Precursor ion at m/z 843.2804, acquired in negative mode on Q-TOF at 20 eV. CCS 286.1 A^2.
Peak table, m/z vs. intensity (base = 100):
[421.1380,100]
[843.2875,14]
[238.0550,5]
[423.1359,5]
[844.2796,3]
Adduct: [2M-H]-
Formula: C19H26N4O3S2
Precursor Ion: C38H51N8O6S4-
